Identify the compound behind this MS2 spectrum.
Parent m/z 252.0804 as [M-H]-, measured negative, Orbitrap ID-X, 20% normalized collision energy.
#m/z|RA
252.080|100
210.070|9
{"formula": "C11H15N3O2S", "groups": "amide, piperidine, thiazole", "smiles": "CC(=O)Nc1nc(C(=O)N2CCCCC2)cs1"}
